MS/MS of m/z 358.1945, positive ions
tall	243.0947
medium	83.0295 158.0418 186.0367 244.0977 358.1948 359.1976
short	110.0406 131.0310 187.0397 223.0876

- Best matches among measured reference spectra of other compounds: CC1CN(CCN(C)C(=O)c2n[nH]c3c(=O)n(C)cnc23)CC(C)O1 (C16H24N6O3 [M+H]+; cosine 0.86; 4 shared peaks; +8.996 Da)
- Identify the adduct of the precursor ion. [M+H]+
- Formulas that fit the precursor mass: C17H25F2N3O3 (+2.3 ppm), C10H28FN9S2 (-5.8 ppm), C10H22F3N9O2 (+6.6 ppm), C22H25F2NO (-9.0 ppm), C16H33ClFNO2S (-9.1 ppm); 46 CHNOPSFCl formulas within 10 ppm
- Deduce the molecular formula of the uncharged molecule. C17H25F2N3O3
- Fragment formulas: 243.0947 C11H13F2N2O2+, 186.0367 C8H6F2NO2+, 158.0418 C7H6F2NO+
- SMILES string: CC1CN(CCN(C)C(=O)c2ccnc(OCC(F)F)c2)CC(C)O1
- Instrument: Bruker timsTOF Pro 2
- CE: 20/40/60 eV combined
- Collision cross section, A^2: 191.3
